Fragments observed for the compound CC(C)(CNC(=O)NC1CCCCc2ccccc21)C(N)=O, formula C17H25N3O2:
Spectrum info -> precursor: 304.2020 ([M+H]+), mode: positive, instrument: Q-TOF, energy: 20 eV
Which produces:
n	m/z	intensité	attribution
1	100.0767	18.4	C5H10NO+
2	115.0877	7.9	C5H11N2O+
3	117.1030	41.2	C5H13N2O+
4	143.0822	100.0	C6H11N2O2+
5	145.1017	44.1	C11H13+
6	160.1087	16.2	C6H14N3O2+
7	287.1760	43.6	C17H23N2O2+
8	304.2024	4.6	C17H26N3O2+
